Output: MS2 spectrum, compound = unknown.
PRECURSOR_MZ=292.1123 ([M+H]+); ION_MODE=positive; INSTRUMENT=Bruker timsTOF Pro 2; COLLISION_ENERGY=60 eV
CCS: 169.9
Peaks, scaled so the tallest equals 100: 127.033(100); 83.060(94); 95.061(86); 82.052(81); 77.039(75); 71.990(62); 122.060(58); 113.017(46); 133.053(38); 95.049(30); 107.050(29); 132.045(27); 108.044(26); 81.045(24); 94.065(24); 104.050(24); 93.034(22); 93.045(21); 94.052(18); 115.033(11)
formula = C14H17N3O2S
smiles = CCOc1ccc(NC(=O)CSc2nccn2C)cc1
